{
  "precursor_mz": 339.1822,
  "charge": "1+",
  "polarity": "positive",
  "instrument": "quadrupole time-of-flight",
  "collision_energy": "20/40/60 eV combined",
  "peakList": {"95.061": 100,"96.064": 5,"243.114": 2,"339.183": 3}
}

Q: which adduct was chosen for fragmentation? [M+H]+
Theoretical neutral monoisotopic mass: 338.1743
Identify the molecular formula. C19H22N4O2
MS2 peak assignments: 95.061 C5H7N2+
What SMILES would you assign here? Cn1cc(CN2CCCN(C(=O)c3cc4ccccc4o3)CC2)cn1
